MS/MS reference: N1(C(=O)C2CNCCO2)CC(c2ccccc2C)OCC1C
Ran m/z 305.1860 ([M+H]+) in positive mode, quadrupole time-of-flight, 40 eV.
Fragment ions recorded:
strong (>30%): 86.0603 [C4H8NO+] 192.1389 [C12H18NO+] 134.0972 [C9H12N+]
medium (5-30%): 135.0448 [C8H7O2+] 117.0708 [C9H9+] 174.1286 [C12H16N+] 119.0862 [C9H11+] 105.0706 [C8H9+]
weak (<5%): 133.0899 [C9H11N+] 204.1370 202.1229 [C13H16NO+] 142.0779 [C11H10+] 77.0388 [C6H5+] 115.0549 [C9H7+] 146.0979 [C10H12N+] 107.0496 [C7H7O+]
